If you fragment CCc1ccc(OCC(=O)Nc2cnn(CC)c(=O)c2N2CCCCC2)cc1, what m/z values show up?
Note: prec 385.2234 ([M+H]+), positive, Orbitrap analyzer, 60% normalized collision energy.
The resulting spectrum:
peak_mz	84.0806	135.0803	140.0817	167.0927	182.0925	193.1084	221.1397	245.1397
Relative	100	32	25	26	41	45	47	46
ion	C5H10N+	C9H11O+	C6H10N3O+	C7H11N4O+	C8H12N3O2+	C9H13N4O+	C11H17N4O+	C13H17N4O+
